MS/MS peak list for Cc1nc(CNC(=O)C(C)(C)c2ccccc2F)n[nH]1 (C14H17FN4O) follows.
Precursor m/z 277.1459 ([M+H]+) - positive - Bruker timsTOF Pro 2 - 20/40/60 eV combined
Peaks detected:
- STRONG (over 30%): 109.045 [C7H6F+], 137.077 [C9H10F+]
- MEDIUM (5 to 30%): 96.056 [C4H6N3+], 259.135 [C14H16FN4+], 277.146 [C14H18FN4O+]
- WEAK (up to 5%): 83.029, 113.082 [C4H9N4+], 115.055 [C9H7+]
Ion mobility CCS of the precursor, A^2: 164.4
